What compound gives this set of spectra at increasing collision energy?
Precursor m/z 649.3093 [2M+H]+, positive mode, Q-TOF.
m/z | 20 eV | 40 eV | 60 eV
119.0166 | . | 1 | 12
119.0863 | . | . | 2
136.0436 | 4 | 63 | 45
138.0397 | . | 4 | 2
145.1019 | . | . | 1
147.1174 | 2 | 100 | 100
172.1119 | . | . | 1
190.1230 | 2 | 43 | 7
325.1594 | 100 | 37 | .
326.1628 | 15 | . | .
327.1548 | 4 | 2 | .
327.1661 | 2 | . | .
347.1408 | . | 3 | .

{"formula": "C16H24N2O3S", "smiles": "Cc1cc(C)c(CCNC(=O)NCC2CS(=O)(=O)C2)c(C)c1"}
